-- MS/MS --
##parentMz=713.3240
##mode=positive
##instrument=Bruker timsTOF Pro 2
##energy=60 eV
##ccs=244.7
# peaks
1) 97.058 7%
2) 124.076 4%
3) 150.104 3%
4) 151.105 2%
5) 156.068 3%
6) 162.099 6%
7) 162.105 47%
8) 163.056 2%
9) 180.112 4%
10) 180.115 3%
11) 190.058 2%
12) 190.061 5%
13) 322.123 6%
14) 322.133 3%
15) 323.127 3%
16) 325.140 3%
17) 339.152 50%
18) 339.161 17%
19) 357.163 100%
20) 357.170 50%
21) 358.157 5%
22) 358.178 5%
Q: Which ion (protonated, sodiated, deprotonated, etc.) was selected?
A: [2M+H]+
Q: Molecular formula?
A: C15H19F3N6O
Q: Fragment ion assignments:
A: 180.112 C9H14N3O+
Q: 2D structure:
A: Cc1nc(NCC2CC(c3nncn3C)CC2O)cc(C(F)(F)F)n1
